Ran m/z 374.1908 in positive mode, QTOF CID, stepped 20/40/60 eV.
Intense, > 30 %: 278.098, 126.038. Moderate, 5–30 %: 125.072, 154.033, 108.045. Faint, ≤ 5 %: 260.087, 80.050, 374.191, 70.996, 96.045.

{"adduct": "[M+H]+", "formula": "C20H27N3O2S", "smiles": "CCc1nc(CC(=O)NCc2ccnc(OC3CCC(C)CC3)c2)cs1"}
